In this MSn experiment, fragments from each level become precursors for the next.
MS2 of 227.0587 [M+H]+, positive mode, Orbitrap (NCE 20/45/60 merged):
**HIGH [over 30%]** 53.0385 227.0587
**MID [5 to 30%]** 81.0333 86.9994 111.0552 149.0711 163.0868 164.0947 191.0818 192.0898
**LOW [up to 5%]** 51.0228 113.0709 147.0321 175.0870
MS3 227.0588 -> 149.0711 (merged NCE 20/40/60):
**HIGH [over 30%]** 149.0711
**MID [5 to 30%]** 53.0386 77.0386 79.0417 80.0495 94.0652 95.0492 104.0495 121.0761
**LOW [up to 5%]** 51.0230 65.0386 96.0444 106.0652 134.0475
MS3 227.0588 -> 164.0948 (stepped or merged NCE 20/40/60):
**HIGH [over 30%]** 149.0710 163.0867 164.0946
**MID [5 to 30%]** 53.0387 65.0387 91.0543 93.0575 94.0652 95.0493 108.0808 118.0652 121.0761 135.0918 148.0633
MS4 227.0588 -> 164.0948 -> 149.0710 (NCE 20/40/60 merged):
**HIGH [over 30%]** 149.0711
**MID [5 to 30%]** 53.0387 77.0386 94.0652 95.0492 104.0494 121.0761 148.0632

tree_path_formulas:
C10H12ClN2O2+ -(C2H3ClO)-> C8H9N2O+
C10H12ClN2O2+ -(CClO)-> C9H12N2O+ -(CH3)-> C8H9N2O+
formula: C10H11ClN2O2
name: Monochlorobimane
smiles: Cc1c(C)n2c(CCl)c(C)c(=O)n2c1=O
